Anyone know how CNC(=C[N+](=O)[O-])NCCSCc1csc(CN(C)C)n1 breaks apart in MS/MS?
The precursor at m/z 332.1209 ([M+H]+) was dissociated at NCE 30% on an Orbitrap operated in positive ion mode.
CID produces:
big peaks (>30%) at m/z 58.065	72.080	155.064	131.063.
mid-size peaks (5-30%) at m/z 100.099	154.056	271.105	99.091	243.086	232.094	187.036	56.049.
small peaks (<5%) at m/z 215.067	95.060	258.072	286.129.
